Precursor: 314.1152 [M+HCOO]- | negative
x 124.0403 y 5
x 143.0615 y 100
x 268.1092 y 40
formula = C15H15N3O2
rdbe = 10
smiles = O=C(CNC(=O)C1CC1)Nc1cccc2ncccc12
instrument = Orbitrap ID-X, MSn scans merged into one pseudo-MS2
collision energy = merged NCE 20/30/40/60
